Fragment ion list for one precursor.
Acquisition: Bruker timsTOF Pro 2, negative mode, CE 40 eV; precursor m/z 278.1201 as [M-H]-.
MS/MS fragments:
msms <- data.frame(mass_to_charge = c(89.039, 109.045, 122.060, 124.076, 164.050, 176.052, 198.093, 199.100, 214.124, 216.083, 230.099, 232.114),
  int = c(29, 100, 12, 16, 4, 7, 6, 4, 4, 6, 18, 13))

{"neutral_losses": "CH2O2 (formic acid (or H2O + CO)) to 232.114", "formula": "C15H18FNO3", "smiles": "Cc1cc(F)cc(C(=O)N2CCCC(C)C2C(=O)O)c1"}
